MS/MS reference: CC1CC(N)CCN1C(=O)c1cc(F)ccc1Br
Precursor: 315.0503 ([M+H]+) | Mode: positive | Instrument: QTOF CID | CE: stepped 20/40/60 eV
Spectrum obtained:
#m/z	INTENSITY	annotation
315.0507	12	C13H17BrFN2O+
298.0243	25	C13H14BrFNO+
200.9363	100	C7H3BrFO+
172.9407	34	C6H3BrF+
94.0219	7	C6H3F+
CCS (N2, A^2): 156.9
